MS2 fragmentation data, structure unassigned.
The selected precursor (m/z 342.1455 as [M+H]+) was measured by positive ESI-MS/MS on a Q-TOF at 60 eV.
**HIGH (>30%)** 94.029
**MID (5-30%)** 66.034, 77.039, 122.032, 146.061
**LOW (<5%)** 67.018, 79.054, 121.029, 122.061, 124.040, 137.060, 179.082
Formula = C18H19N3O4
Name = 2-[3-(3,4-dimethoxyphenyl)-1,2,4-oxadiazol-5-yl]-3-(propan-2-yloxy)pyridine
Smiles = COc1ccc(-c2noc(-c3ncccc3OC(C)C)n2)cc1OC
